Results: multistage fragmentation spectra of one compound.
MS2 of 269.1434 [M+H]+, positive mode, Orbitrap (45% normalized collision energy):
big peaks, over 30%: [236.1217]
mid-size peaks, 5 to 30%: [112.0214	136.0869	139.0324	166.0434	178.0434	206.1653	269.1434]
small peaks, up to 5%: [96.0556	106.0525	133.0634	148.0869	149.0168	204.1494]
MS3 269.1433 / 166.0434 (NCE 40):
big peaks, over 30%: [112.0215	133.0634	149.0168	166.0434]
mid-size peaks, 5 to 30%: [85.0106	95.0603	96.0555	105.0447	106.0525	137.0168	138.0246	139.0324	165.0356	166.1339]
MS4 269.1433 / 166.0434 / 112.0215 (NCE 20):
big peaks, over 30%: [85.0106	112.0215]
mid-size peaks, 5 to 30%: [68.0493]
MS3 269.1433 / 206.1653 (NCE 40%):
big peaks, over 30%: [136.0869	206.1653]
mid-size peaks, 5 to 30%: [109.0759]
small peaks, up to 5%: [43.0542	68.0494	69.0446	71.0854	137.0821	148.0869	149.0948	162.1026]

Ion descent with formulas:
C12H21N4OS+, minus C5H13NO gives C7H8N3S+, minus C2H2N2 gives C5H6NS+
C12H21N4OS+, minus HNOS gives C12H20N3+
Which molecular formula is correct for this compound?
C12H20N4OS
Output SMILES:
CC(C)CCNc1ncnc2c1S(=N)(=O)CCC2
